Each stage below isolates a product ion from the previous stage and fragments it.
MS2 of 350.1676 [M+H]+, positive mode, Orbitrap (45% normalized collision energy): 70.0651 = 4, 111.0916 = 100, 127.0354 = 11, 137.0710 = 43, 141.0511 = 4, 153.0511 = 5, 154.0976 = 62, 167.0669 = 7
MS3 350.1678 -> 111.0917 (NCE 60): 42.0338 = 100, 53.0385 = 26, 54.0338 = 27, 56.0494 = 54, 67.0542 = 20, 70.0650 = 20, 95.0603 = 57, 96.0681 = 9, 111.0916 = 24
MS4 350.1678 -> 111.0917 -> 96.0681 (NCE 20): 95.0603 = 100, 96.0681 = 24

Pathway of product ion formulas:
C18H22F2N3O2+ -(C12H11F2NO2)-> C6H11N2+ -(CH3)-> C5H8N2+
formula: C18H21F2N3O2
smiles: Cc1nn(C)c(C)c1C(=O)NC1(c2ccc(F)cc2F)CCOCC1
name: N-[4-(2,4-difluorophenyl)oxan-4-yl]-1,3,5-trimethyl-1H-pyrazole-4-carboxamide
